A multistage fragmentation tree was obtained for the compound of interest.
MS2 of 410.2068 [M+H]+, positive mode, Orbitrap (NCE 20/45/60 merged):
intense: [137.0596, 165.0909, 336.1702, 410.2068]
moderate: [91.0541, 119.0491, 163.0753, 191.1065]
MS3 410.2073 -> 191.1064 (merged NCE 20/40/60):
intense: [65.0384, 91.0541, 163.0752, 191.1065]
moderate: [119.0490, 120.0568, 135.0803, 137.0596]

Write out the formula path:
C23H28N3O4+ -(C11H13N3O2)-> C12H15O2+
Formula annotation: C23H27N3O4. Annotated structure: CCOC(=O)c1nc(NCCc2ccc(OCC)c(OCC)c2)c2ccccc2n1.
